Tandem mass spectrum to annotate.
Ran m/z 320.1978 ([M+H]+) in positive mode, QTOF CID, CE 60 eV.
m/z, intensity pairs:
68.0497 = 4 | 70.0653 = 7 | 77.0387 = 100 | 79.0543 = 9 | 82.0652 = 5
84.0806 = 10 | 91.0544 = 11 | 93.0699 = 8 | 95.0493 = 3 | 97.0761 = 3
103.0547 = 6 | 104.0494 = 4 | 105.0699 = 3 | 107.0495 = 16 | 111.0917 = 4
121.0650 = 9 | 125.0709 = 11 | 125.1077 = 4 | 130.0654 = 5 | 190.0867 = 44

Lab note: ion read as [M+H]+, so M = 320.1978 - 1.0073 = 319.1905 Da.
Candidate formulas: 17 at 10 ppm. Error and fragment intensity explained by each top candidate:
C10H25N9OS +0.8 ppm, 94%
C17H25N3O3 +2.9 ppm, 100%
C11H26N7O2P +6.2 ppm, 78%
C10H22FN9O2 +7.8 ppm, 94%
C12H23F2N7O -8.4 ppm, 94%
Consensus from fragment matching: C17H25N3O3 (+2.9 ppm error, RDBE 7).
Which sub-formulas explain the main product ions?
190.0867 C11H12NO2+, loss of C6H14N2O
125.0709 C6H9N2O+, loss of C11H17NO2
121.0650 C8H9O+, loss of C9H17N3O2
107.0495 C7H7O+, loss of C10H19N3O2
84.0806 C5H10N+, loss of C12H16N2O3
79.0543 C6H7+, loss of C11H19N3O3
77.0387 C6H5+, loss of C11H21N3O3; phenyl
Pieces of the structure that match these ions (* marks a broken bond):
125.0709 *C(=O)N1CCCN(*)CC1
79.0543 *c1ccccc1
77.0387 *c1ccccc1
Confirmed: CC(C(=O)N(C)C)N1CCCN(C(=O)Oc2ccccc2)CC1 (C17H25N3O3).
